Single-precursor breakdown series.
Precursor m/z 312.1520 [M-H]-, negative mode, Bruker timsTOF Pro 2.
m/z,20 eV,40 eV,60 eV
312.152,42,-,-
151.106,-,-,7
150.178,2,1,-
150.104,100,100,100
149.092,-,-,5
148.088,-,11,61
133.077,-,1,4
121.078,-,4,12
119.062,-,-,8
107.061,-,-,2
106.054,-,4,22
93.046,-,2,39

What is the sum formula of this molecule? C18H20FN3O
SMILES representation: O=C(C1CCc2cc(F)ccc21)N1CCC(c2ncc[nH]2)CC1
